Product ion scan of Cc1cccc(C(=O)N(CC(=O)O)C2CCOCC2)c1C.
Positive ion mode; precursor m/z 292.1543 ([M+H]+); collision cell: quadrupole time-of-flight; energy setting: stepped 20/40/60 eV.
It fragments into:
77.0388,0.13 C6H5+
79.0542,0.11
103.0548,0.09 C8H7+
105.0704,0.51 C8H9+
133.0655,1.00 C9H9O+
